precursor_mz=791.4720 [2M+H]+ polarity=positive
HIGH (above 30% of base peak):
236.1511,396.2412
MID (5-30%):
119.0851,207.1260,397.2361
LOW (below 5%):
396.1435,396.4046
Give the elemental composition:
C22H29N5O2
Write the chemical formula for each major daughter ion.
396.2412 C22H30N5O2+, 236.1511 C11H18N5O+, 119.0851 C9H11+
Structural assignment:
CCC(CC(=O)N1CCC2(CCN(C(=O)c3ncn(C)n3)C2)C1)c1ccccc1
Title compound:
1-[7-(1-methyl-1H-1,2,4-triazole-3-carbonyl)-2,7-diazaspiro[4.4]nonan-2-yl]-3-phenylpentan-1-one
Which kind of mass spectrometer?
Bruker timsTOF Pro 2
Energy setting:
60 eV
Collision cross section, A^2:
276.4
